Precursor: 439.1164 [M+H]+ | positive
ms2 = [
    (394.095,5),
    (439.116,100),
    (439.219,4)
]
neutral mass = 438.1095
formula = C22H19ClN4O4
fragments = 394.095 C21H17ClN3O3+
smiles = COc1cc(CNc2ccc(Cl)c(-c3nc4ncccc4o3)c2)ccc1OCC(N)=O
instrument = Orbitrap ID-X
collision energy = 15% (normalized)
